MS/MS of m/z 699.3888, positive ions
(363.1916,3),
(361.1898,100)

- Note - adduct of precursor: [2M+Na]+
- What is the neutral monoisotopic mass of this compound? 338.1994
- Give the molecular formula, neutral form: C21H26N2O2
- Formula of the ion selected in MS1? C42H52N4NaO4+
- Which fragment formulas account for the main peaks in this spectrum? 361.1898 C21H26N2NaO2+
- Instrument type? Bruker timsTOF Pro 2
- Energy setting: stepped 20/40/60 eV
- CCS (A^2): 263.8
